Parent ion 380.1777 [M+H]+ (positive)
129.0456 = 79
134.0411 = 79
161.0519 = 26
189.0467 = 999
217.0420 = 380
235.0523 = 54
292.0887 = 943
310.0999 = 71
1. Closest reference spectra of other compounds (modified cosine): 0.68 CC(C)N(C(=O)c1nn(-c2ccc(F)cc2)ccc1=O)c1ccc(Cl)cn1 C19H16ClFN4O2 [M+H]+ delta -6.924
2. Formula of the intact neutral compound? C22H22FN3O2
3. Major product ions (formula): 310.0999 C17H13FN3O2+, 292.0887 C17H11FN3O+, 217.0420 C11H6FN2O2+, 189.0467 C10H6FN2O+
4. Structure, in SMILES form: CC(C)C(C)N(C(=O)c1nn(-c2ccc(F)cc2)ccc1=O)c1ccccc1
5. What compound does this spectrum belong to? 1-(4-fluorophenyl)-N-(3-methylbutan-2-yl)-4-oxo-N-phenyl-1,4-dihydropyridazine-3-carboxamide
6. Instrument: Bruker timsTOF Pro 2
7. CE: 40 eV
8. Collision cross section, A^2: 185.6
